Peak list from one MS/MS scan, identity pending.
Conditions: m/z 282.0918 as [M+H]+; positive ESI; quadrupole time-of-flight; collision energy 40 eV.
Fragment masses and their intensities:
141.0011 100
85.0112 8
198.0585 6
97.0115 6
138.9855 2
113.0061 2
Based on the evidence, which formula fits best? C12H15N3O3S. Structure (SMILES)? Cc1noc(C(C)N(C)Cc2ccsc2C(=O)O)n1.
